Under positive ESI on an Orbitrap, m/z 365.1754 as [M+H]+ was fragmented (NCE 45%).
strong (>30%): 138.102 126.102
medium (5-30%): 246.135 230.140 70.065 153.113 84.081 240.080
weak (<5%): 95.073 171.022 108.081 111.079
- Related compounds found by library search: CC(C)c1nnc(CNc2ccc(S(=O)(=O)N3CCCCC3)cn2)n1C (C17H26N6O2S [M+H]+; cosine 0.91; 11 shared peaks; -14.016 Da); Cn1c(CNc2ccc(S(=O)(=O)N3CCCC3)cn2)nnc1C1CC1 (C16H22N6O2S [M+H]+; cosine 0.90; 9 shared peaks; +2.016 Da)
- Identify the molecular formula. C16H24N6O2S
- List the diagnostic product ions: 70.065 = pyrrolinium (proline/pyrrolidine immonium)
- What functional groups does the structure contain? sulfonamide; pyridine; pyrrolidine
- Annotated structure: CC(C)c1nnc(CNc2ccc(S(=O)(=O)N3CCCC3)cn2)n1C
